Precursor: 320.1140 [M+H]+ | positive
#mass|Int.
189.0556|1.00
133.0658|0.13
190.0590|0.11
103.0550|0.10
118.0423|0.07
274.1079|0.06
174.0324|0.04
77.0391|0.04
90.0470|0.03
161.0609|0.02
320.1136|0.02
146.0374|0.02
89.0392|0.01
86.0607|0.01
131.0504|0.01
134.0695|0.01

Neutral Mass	319.1056
Candidate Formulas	C9H15ClFN9O (-1.5 ppm), C16H17NO6 (+3.6 ppm), C8H20F2N5O2PS (+7.5 ppm), C11H17F4NO5 (+7.6 ppm), C12H19FN3O4P (-9.4 ppm); 51 CHNOPSFCl formulas within 10 ppm
Formula	C16H17NO6
Fragments	189.0556 C11H9O3+, 133.0658 C9H9O+, 103.0550 C8H7+
Groups	carboxylic acid, amide, methoxy, benzene ring, morpholine, furan
Smiles	COc1cccc2c(C)c(C(=O)N3CCOCC3C(=O)O)oc12
Instrument	Bruker timsTOF Pro 2
Collision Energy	stepped 20/40/60 eV
